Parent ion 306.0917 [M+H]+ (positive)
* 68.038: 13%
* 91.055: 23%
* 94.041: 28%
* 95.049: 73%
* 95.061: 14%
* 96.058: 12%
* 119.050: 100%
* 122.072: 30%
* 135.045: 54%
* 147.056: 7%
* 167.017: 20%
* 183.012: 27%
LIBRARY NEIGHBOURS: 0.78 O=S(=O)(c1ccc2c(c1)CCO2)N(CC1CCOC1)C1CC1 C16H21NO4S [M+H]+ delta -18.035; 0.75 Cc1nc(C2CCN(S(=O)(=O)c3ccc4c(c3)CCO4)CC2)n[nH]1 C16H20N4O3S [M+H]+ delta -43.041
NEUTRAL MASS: 305.0834
FORMULA: C14H15N3O3S
FRAGMENTS: 183.012 C8H7O3S+, 167.017 C8H7O2S+, 122.072 C6H8N3+, 119.050 C8H7O+, 95.061 C5H7N2+, 94.041 C4H4N3+, 91.055 C7H7+, 68.038 C3H4N2+
SMILES: O=S(=O)(Nc1cnn(C2CC2)c1)c1ccc2c(c1)CCO2
INSTRUMENT: Bruker timsTOF Pro 2
COLLISION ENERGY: 40 eV
CCS: 175.8
